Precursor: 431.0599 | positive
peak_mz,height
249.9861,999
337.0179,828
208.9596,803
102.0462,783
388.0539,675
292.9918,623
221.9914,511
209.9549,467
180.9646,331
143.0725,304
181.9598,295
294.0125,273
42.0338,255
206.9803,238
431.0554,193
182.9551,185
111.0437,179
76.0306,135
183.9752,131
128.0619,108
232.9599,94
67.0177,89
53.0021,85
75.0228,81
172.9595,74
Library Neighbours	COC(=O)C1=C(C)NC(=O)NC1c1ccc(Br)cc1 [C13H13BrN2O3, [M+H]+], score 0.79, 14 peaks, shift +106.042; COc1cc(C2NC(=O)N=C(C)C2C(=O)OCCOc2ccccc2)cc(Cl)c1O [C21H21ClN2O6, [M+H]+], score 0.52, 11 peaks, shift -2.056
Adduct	[M+H]+
Formula	C20H19BrN2O4
Fragments	337.0179 C14H14BrN2O3+; 249.9861 C11H9BrNO+; 102.0462 C8H6+
Rdbe	12
Smiles	c1ccccc1OCCOC(=O)C1=C(C)NC(=O)NC1c1ccc(Br)cc1
Instrument	Orbitrap ID-X, MSn scans merged into one pseudo-MS2
Collision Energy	merged NCE 20/30/40/60
